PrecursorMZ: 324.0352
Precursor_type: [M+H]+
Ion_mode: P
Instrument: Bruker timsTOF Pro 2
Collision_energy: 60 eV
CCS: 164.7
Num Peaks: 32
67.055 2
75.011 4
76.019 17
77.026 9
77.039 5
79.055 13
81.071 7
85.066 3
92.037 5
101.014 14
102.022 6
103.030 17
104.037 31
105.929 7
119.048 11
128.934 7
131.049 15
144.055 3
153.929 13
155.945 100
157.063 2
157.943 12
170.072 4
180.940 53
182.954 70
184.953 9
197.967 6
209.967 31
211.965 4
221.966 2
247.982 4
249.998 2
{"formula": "C13H14BrN3O2", "smiles": "N#Cc1cc(Br)cnc1NCC(CC(=O)O)C1CC1"}
